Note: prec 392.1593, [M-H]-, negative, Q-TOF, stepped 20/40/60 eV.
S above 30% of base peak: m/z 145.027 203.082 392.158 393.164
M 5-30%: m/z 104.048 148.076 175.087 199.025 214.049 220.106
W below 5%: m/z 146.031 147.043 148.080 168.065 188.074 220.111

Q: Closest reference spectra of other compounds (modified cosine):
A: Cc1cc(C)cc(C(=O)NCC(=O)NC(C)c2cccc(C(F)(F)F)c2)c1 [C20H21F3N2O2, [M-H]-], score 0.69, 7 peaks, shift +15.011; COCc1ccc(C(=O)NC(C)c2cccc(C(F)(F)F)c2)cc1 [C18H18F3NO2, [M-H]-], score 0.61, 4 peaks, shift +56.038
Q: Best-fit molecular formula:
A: C20H22F3N3O2
Q: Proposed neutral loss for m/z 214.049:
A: C10H14N2O
Q: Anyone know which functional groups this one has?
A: amide; urea; benzene ring; trifluoromethyl
Q: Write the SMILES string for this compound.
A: c1cc(C(=O)N(C)C)ccc1CNC(=O)NC(C)c1ccc(C(F)(F)F)cc1
